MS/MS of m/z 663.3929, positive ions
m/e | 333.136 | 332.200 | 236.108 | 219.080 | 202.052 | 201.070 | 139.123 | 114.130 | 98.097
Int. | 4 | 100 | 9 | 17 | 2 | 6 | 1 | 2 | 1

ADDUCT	[2M+H]+
FORMULA	C15H29N3O3S
FRAGMENTS	332.200 C15H30N3O3S+
SMILES	O=S(=O)(CC(=O)N1CCC(N)CC1C)NC1CCC(C)CC1
INSTRUMENT	Bruker timsTOF Pro 2
COLLISION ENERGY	stepped 20/40/60 eV
CCS	258.6
